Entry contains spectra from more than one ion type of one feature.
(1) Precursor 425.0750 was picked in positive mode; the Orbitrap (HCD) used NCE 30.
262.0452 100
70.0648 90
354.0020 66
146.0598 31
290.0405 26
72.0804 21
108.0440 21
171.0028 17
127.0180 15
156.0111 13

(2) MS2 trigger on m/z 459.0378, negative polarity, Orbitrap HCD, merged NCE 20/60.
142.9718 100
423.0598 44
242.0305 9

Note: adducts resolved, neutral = 424.0677 from 425.0750 as [M+H]+; 424.0684 from 459.0378 as [M+Cl]-.
Anyone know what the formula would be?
C19H21ClN2O3S2
What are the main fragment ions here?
from the [M+H]+ precursor, 354.0020 C15H13ClNO3S2+, 290.0405 C15H13ClNOS+, 262.0452 C14H13ClNS+, 146.0598 C9H8NO+, 70.0648 C4H8N+
Deduced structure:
CC(Sc1ccc(Cl)cc1)C(=O)Nc1ccc(S(=O)(=O)N2CCCC2)cc1
